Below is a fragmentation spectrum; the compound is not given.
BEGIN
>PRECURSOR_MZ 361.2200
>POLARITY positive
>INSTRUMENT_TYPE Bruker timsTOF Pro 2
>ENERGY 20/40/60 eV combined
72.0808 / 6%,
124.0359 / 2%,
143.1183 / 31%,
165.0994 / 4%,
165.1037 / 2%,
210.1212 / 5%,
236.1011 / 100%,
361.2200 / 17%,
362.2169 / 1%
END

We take [M+Na]+, so the intact neutral weighs 361.2200 - 22.9892 = 338.2308 Da.
Of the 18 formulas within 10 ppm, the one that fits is C17H30N4O3 (-3.0 ppm, RDBE 5).
Main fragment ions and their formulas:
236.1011 C9H15N3NaO3+, loss of C8H15N
210.1212 C8H17N3NaO2+, loss of C9H13NO
165.0994 C7H14N2NaO+, loss of C10H16N2O2
143.1183 C7H15N2O+, loss of C10H15N2NaO2
72.0808 C4H10N+, loss of C13H20N3NaO3
Parts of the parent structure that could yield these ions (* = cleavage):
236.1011 *C(=O)NC(=O)CN(C)CC(=O)NC(C)C
210.1212 *NC(=O)CN(C)CC(=O)NC(C)C
165.0994 *CN(C)CC(=O)NC(C)C
143.1183 *CN(C)CC(=O)NC(C)C
The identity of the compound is C(C(=O)NC(=O)NCCC1=CCCCC1)N(C)CC(=O)NC(C)C, formula C17H30N4O3.
Alternative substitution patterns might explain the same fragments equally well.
